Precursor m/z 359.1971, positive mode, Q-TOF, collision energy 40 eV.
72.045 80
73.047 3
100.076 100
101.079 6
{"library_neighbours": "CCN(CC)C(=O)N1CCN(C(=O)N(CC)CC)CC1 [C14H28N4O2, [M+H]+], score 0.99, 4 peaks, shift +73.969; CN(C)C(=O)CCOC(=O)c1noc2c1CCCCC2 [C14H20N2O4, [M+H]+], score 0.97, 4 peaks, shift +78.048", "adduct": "[M+H]+", "formula": "C20H26N2O4", "rdbe": "9", "groups": "carbamate; benzene ring", "smiles": "CCN(CC)C(=O)Oc1cccc2c(OC(=O)N(CC)CC)cccc12"}
